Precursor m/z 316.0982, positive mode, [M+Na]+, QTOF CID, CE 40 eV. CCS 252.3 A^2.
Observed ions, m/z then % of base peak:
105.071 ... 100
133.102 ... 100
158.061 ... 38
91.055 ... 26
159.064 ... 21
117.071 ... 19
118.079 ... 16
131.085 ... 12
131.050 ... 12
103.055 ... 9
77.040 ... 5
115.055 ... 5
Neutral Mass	293.1086
Precursor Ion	C15H19NNaO3S+
Fragments	133.102 C10H13+; 105.071 C8H9+; 91.055 C7H7+
Diagnostic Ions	91.055 = benzyl/tropylium; 77.040 = phenyl
Formula	C15H19NO3S
Rdbe	7
Smiles	Cc1cc(CS(=O)(=O)Cc2ccc(C(C)C)cc2)no1
